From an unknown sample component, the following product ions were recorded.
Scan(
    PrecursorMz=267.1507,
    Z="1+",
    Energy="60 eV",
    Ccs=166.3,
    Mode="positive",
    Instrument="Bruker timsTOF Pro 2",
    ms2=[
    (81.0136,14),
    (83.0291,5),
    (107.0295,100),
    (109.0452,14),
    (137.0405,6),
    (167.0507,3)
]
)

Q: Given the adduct [M+H]+, what is the neutral mass? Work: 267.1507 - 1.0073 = 266.1434 Da.
Tolerance 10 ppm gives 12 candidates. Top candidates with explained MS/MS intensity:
C14H19FN2O2 +1.4 ppm, 100%
C14H22N2OS -7.0 ppm, 17%
C9H22N4O3S +8.1 ppm, 13%
The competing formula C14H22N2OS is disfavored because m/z 107.0295, explained by C14H19FN2O2 as C7H4F+, is not a subformula ion of it.
With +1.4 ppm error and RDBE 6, C14H19FN2O2 fits the fragments better than the alternatives.
Can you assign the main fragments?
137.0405 C8H6FO+, loss of C6H14N2O
109.0452 C7H6F+, loss of C7H14N2O2; fluorobenzyl
107.0295 C7H4F+, loss of C7H16N2O2
The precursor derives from 4-fluoro-3-(methoxymethyl)-N-methyl-N-(pyrrolidin-3-yl)benzamide (C14H19FN2O2), SMILES COCc1cc(C(=O)N(C)C2CCNC2)ccc1F.
The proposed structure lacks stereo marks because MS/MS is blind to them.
